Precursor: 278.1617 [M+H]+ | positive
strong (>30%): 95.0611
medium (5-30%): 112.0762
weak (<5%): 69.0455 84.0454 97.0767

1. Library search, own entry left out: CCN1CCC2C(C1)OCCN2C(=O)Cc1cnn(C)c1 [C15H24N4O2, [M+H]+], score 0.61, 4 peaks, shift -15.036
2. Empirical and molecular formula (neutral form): C13H19N5O2
3. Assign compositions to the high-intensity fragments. 112.0762 C6H10NO+, 95.0611 C5H7N2+
4. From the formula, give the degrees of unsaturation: 7
5. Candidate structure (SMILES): Cc1noc(C2C(C)OCCN2Cc2nccn2C)n1
6. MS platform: Bruker timsTOF Pro 2
7. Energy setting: 60 eV
8. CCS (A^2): 161.2
